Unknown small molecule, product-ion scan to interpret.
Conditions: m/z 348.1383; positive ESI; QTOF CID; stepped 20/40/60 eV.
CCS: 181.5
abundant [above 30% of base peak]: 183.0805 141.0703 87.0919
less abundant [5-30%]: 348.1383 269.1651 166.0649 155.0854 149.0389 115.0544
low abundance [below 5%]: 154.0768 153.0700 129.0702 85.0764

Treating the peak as [M+H]+ leaves a neutral of 348.1383 - 1.0073 = 347.1310 Da.
71 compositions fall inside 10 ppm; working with C17H21N3O3S (+1.9 ppm; RDBE 9).
Given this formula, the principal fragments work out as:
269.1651 C17H21N2O+, loss of HNO2S
183.0805 C13H11O+, loss of C4H11N3O2S
166.0649 C12H8N+, loss of C5H14N2O3S
155.0854 C12H11+, loss of C5H11N3O3S
153.0700 C12H9+, loss of C5H13N3O3S
141.0703 C11H9+, loss of C6H13N3O3S
87.0919 C4H11N2+, loss of C13H11NO3S
These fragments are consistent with 4-[3-(naphthalen-2-yl)propanoyl]piperazine-1-sulfonamide, C17H21N3O3S (NS(=O)(=O)N1CCN(C(=O)CCc2ccc3ccccc3c2)CC1).
